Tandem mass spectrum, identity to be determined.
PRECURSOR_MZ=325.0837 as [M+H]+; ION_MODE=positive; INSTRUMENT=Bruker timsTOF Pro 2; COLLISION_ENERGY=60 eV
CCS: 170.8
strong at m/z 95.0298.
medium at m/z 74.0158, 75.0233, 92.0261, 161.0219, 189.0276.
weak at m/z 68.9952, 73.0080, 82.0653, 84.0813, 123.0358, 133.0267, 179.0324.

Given [M+H]+, one obtains M = 325.0837 - 1.0073 = 324.0764 Da.
The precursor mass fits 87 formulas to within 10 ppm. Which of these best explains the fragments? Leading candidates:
C12H13ClF4N4 -0.2 ppm, 100%
C10H9F5N6O +1.9 ppm, 100%
C14H13FN2O6 +2.0 ppm, 100%
C12H15F3N2O3S +2.7 ppm, 100%
Fragment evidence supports C12H15F3N2O3S and C12H13ClF4N4 equally; accepted formula C12H15F3N2O3S at +2.7 ppm with RDBE 5.
Proposed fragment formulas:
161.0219 C7H4F3O+, loss of C5H12N2O2S
92.0261 C6H4O+, loss of C6H12F3N2O2S
84.0813 C5H10N+, loss of C7H6F3NO3S
82.0653 C5H8N+, loss of C7H8F3NO3S
75.0233 C6H3+, loss of C6H13F3N2O3S
Bond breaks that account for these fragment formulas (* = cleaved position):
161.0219 *c1cccc(OC(F)(F)F)c1
92.0261 *Oc1cccc(*)c1
82.0653 *CC1CCCN1*
75.0233 *c1cccc(*)c1
Structure: O=S(=O)(c1cccc(OC(F)(F)F)c1)N1CCCC1CN (C12H15F3N2O3S).
